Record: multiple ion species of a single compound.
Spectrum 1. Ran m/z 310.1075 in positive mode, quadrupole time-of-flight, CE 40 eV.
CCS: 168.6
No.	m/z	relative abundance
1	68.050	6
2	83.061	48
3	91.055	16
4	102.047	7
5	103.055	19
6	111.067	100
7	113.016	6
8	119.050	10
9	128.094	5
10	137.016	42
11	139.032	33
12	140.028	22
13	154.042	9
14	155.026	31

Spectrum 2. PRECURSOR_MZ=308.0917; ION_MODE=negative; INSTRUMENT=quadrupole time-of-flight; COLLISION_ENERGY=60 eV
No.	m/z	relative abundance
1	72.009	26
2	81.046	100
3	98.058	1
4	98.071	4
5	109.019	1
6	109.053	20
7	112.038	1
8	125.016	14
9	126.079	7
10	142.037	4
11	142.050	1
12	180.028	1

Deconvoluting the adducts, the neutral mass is 309.1002 from 310.1075 as [M+H]+; 309.0990 from 308.0917 as [M-H]-.
Question: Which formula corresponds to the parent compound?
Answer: C13H16ClN5O2
Question: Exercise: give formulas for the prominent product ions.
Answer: from the [M+H]+ precursor, 155.026 C8H8ClO+; 139.032 C8H8Cl+; 137.016 C8H6Cl+; 111.067 C4H7N4+; 103.055 C8H7+
Question: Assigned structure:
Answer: CC(C)(NC(=O)C(O)Cc1ccccc1Cl)c1nnn[nH]1
Question: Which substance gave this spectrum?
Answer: 3-(2-chlorophenyl)-2-hydroxy-N-[2-(1H-1,2,3,4-tetrazol-5-yl)propan-2-yl]propanamide
